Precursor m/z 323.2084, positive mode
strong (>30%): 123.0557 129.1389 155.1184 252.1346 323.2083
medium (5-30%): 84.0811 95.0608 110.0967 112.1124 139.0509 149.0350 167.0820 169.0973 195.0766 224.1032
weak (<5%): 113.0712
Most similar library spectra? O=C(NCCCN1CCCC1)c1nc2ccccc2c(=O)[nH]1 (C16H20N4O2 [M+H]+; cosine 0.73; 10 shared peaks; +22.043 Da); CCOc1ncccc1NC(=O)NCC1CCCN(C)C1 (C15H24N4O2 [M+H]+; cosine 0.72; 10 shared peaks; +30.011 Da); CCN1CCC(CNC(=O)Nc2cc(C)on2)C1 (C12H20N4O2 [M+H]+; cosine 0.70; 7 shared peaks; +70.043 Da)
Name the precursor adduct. [M+H]+
Neutral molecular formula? C16H26N4O3
Precursor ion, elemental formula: C16H27N4O3+
Peak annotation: 252.1346 C12H18N3O3+; 155.1184 C8H15N2O+; 123.0557 C6H7N2O+
Losses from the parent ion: C4H9N (pyrrolidine) to 252.1346
Inferred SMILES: CCOC(=O)c1cc(NC(=O)NCCCN2CCCC2)cn1C
Instrument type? Bruker timsTOF Pro 2
CE: 20/40/60 eV combined
CCS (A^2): 186.3
